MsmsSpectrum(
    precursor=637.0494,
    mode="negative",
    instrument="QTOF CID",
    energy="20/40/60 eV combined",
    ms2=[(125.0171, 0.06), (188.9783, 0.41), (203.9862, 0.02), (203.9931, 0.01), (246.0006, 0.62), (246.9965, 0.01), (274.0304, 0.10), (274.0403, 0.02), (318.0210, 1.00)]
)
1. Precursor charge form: [2M-H]-
2. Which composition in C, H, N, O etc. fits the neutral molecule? C12H14ClNO5S
3. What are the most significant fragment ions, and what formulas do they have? 318.0210 C12H13ClNO5S-, 246.0006 C9H9ClNO3S-, 188.9783 C7H6ClO2S-, 125.0171 C7H6Cl-
4. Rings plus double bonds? 6
5. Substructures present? carboxylic acid, alcohol, sulfonamide, benzene ring, aryl chloride
6. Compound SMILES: Cc1c(Cl)cc(S(=O)(=O)N2CCC2CO)cc1C(=O)O
